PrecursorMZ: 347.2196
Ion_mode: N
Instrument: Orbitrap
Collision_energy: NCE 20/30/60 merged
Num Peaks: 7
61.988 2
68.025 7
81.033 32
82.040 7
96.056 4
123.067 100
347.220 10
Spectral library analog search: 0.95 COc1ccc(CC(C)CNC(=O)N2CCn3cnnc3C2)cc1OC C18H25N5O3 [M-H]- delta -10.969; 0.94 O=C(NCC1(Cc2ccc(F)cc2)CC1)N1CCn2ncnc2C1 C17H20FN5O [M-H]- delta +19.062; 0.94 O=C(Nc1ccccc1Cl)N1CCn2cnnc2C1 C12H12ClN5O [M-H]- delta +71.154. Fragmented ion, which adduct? [M-H]-. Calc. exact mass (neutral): 348.2274. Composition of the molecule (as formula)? C17H28N6O2. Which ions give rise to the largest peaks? 123.067 C5H7N4-, 81.033 C3H3N3-, 68.025 C2H2N3-. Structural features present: tertiary amine; urea; morpholine. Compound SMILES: O=C(NCC1(N2CCOCC2)CCCCC1)N1CCn2cnnc2C1.
